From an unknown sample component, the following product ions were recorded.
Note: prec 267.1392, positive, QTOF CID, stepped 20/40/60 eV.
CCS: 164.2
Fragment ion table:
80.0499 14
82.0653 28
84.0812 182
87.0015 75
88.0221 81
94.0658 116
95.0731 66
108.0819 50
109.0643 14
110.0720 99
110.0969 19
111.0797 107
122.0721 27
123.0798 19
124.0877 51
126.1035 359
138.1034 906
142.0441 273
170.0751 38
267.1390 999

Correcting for [M+H]+, the parent compound comes out at 267.1392 - 1.0073 = 266.1319 Da.
Note: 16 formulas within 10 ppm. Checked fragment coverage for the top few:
C11H18N6S +2.1 ppm, 100%
C8H19FN6OS -2.2 ppm, 99%
C9H20FN4O2P +4.3 ppm, 96%
C8H16F2N6O2 +6.2 ppm, 93%
C11H18N6S (+2.1 ppm, RDBE 6) gives the best fit to the product ions.
Product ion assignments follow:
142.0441 C5H8N3S+, loss of C6H11N3
138.1034 C7H12N3+, loss of C4H7N3S
126.1035 C6H12N3+, loss of C5H7N3S
111.0797 C5H9N3+, loss of C6H10N3S
110.0720 C5H8N3+, loss of C6H11N3S
Best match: c1(CC)nsc(NCc2nnc(C(C)C)n2C)n1 [C11H18N6S]
